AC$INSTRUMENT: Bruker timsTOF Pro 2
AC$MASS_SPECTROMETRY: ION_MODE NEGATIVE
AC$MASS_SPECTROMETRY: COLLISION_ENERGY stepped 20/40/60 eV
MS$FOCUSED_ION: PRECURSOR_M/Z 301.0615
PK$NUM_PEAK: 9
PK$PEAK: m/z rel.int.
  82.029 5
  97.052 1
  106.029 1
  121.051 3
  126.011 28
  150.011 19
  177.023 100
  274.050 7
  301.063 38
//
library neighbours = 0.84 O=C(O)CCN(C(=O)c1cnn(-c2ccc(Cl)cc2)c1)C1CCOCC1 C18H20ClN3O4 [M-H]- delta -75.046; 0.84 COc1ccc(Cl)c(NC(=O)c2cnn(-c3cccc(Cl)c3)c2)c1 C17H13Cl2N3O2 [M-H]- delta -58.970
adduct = [M-H]-
neutral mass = 302.0683
formula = C13H11ClN6O
precursor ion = C13H10ClN6O-
groups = amide, benzene ring, pyrazole, aryl chloride
smiles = c1(Cl)ccc(-n2cc(C(=O)Nc3ncn(C)n3)cn2)cc1
name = 1-(4-chlorophenyl)-N-(1-methyl-1H-1,2,4-triazol-3-yl)-1H-pyrazole-4-carboxamide
